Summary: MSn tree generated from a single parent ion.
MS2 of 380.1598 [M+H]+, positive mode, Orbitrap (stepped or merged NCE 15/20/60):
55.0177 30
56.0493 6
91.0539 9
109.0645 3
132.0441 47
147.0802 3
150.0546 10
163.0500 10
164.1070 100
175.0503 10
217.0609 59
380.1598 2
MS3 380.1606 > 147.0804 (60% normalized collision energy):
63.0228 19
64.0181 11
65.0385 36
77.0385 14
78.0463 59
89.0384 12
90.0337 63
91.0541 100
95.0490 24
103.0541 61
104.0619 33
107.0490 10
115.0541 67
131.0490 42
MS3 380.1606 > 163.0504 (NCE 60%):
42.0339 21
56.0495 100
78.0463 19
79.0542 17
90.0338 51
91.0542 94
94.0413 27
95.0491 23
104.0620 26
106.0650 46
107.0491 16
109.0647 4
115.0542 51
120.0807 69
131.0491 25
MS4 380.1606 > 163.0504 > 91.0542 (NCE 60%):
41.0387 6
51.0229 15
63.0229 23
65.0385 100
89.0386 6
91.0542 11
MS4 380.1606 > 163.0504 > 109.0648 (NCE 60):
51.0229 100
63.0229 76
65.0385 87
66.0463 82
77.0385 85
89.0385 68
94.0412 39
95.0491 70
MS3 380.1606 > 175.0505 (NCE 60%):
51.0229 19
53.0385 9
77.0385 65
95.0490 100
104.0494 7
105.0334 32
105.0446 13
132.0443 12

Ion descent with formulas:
C21H22N3O4+ -(C11H11N3O3)-> C10H11O+
C21H22N3O4+ -(C13H15NO2)-> C8H7N2O2+ -(CN2O2)-> C7H7+
C21H22N3O4+ -(C12H15NO2)-> C9H7N2O2+
Q: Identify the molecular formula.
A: C21H21N3O4
Q: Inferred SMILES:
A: COc1cccc(C2(NC(=O)CCn3c(=O)[nH]c(=O)c4ccccc43)CC2)c1
